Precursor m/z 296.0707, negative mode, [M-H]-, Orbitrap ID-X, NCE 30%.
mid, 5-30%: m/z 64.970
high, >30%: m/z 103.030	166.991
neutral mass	297.0783
precursor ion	C12H14N3O4S-
formula	C12H15N3O4S
groups	carboxylic acid; nitrile; sulfonamide; pyridine
smiles	O=C(O)CN(CC(C)C)S(=O)(=O)c1cncc(C#N)c1
